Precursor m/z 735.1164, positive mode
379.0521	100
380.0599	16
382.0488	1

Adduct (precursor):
[2M+Na]+
Anyone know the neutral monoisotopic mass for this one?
356.0631
What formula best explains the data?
C18H13FN2O3S
MS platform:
Bruker timsTOF Pro 2
Energy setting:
60 eV
CCS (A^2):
254.2
